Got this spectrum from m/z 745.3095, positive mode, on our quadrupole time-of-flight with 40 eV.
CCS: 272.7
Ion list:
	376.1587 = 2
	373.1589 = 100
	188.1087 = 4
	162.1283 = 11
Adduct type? [2M+H]+. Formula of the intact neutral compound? C20H24N2O3S. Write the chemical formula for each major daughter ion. 188.1087 C12H14NO+; 162.1283 C11H16N+. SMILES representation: CS(=O)(=O)c1ccc(CNC(=O)N2CCC(c3ccccc3)CC2)cc1.
